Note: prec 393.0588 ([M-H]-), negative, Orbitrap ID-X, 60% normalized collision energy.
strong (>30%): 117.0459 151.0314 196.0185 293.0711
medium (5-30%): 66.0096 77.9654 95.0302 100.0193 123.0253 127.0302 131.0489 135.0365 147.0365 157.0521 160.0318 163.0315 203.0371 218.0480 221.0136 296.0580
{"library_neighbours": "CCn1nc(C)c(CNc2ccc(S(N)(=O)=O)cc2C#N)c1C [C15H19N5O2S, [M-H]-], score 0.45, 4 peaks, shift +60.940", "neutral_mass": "394.0660", "formula": "C15H12F2N6O3S", "rdbe": "12", "class": "Benzenesulfonamides", "smiles": "Nc1nc(Nc2ccc(S(N)(=O)=O)cc2)nn1C(=O)c1c(F)cccc1F"}
